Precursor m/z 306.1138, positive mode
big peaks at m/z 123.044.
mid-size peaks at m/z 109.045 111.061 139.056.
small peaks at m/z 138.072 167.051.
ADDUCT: [M+H]+
FORMULA: C16H16FNO4
PRECURSOR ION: C16H17FNO4+
FRAGMENTS: 139.056 C8H8FO+, 123.044 C7H7O2+, 111.061 C7H8F+
SMILES: Cc1cc(C)c(C(=O)NC(C(=O)O)c2ccc(F)c(C)c2)o1
INSTRUMENT: Bruker timsTOF Pro 2
COLLISION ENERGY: 40 eV
CCS: 244.0
